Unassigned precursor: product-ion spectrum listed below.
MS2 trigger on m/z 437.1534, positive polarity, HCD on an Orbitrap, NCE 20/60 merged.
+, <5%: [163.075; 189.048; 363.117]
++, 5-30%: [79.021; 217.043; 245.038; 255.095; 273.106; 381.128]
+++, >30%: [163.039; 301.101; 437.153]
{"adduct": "[M+H]+", "neutral_mass": "436.1457", "fragments": "273.106 C15H17N2OS+; 245.038 C12H9N2O2S+; 163.039 C9H7O3+", "formula": "C24H24N2O4S", "groups": "ketone; aniline nitrogen; benzene ring; pyridine; thiophene", "smiles": "CCc1c2c(nc3sc(C(=O)c4ccc5c(c4)OCCO5)c(N)c13)CC(C)(C)CC2=O"}
